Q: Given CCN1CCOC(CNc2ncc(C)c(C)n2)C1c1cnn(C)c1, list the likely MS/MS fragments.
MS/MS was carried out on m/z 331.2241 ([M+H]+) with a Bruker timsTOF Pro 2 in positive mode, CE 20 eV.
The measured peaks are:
peak 72.082 7, peak 136.087 45, peak 196.145 100, peak 208.145 12, peak 286.167 2, peak 331.224 23.
